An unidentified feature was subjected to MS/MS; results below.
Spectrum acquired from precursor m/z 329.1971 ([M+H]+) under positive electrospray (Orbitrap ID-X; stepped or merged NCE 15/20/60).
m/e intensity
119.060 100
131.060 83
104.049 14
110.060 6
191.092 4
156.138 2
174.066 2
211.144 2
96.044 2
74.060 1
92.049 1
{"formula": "C18H24N4O2", "groups": "urea; pyridine; pyrazole", "smiles": "O=C(NCc1cnn2ccccc12)NC1CCOC2(CCCC2)C1"}
